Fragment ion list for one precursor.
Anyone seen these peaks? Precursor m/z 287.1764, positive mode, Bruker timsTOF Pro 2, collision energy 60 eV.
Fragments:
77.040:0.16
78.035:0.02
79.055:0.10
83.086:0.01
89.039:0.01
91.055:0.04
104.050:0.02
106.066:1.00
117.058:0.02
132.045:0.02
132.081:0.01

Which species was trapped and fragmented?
[M+H]+
Formula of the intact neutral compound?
C17H22N2O2
Substructures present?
amide; lactam; benzene ring
Deduced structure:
CC(=C)CC(C)C(=O)N1Cc2ccccc2NC(=O)C1C
